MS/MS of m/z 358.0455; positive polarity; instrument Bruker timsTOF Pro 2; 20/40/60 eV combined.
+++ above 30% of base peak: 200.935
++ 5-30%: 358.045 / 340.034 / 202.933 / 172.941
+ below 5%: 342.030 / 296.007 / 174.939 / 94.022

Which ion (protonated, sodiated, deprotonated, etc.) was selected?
[M+H]+
Elemental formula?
C15H17BrFNO3
What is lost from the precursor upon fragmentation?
H2O (water) to 340.034
Calculate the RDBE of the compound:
7
Propose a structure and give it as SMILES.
O=C(O)CCC1CCCN(C(=O)c2ccc(Br)c(F)c2)C1
